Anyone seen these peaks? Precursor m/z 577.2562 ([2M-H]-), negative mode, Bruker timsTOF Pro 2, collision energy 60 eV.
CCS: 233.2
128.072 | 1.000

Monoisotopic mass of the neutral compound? 289.1314. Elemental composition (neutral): C16H19NO4. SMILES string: O=C(O)CC1CCCN1C(=O)Cc1ccc2c(c1)CCO2.
